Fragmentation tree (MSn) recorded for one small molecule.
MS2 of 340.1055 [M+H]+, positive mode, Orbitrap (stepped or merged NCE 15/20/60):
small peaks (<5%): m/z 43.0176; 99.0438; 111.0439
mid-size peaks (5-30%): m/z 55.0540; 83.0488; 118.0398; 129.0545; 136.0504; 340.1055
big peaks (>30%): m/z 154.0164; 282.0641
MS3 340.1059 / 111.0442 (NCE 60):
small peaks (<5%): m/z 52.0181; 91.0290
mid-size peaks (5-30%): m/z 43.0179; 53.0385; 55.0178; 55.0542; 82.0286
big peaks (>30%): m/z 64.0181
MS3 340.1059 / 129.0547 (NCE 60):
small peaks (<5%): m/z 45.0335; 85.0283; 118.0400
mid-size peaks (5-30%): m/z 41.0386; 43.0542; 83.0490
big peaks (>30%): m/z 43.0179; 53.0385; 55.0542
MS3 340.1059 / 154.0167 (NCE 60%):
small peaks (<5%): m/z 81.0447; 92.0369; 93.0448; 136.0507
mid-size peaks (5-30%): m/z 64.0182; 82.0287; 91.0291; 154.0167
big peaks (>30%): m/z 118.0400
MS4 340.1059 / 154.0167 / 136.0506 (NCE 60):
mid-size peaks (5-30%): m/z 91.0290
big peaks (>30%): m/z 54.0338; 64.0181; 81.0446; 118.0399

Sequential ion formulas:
C15H19ClN3O4+, minus C9H12ClN3O2 gives C6H7O2+
C15H19ClN3O4+, minus C9H10ClN3O gives C6H9O3+
C15H19ClN3O4+, minus C9H14O4 gives C6H5ClN3+
- Formula: C15H18ClN3O4
- Identify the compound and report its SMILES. CC1(C)OC2C(n3ccc4c(Cl)ncnc43)OC(CO)C2(C)O1
